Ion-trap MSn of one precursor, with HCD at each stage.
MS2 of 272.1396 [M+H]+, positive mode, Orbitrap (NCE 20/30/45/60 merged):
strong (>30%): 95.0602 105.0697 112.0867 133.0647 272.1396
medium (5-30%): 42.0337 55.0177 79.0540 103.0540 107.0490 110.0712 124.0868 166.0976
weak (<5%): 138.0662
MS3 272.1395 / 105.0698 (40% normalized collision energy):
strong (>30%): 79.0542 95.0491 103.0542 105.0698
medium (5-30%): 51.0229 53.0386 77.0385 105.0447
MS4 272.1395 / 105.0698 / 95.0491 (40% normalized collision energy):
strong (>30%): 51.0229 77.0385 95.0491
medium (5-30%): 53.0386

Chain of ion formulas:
C15H18N3O2+, minus C7H9N3O2 gives C8H9+
Top-ranked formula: C15H17N3O2. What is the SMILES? Cc1n[nH]c(C)c1NC(=O)C1COc2ccccc2C1.
